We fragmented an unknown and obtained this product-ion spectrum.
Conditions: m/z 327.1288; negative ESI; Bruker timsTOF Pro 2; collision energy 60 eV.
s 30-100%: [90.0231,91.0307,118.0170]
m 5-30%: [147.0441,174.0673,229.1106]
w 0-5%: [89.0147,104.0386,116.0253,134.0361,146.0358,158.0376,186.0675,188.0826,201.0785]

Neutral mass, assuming [M-H]-: 327.1288 + 1.0073 = 328.1361 Da.
Of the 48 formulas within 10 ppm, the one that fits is C17H20N4OS (+0.9 ppm, RDBE 10).
Consistent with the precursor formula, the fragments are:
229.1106 C12H13N4O-, loss of C5H6S
186.0675 C10H8N3O-, loss of C7H11NS
174.0673 C9H8N3O-, loss of C8H11NS
147.0441 C7H5N3O-, loss of C10H14NS
146.0358 C7H4N3O-, loss of C10H15NS
118.0170 C6H2N2O-, loss of C11H17N2S
91.0307 C5H3N2-, loss of C12H16N2OS
90.0231 C5H2N2-, loss of C12H17N2OS
89.0147 C5HN2-, loss of C12H18N2OS
The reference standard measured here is 4-cyano-N-({1-[(thiophen-2-yl)methyl]piperidin-4-yl}methyl)-1H-pyrrole-2-carboxamide, C17H20N4OS, C(#N)c1c[nH]c(C(=O)NCC2CCN(Cc3cccs3)CC2)c1.
